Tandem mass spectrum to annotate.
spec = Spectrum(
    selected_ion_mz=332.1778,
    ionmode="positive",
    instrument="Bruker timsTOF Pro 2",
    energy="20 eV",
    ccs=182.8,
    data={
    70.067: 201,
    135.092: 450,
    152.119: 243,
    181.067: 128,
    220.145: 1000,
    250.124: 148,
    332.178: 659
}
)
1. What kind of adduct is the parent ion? [M+H]+
2. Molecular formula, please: C18H22FN3O2
3. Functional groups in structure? amide, benzene ring, pyrrolidine, pyrazole, aryl fluoride
4. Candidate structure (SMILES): Cn1cc(C2CCCN2C(=O)CCCOc2cccc(F)c2)cn1
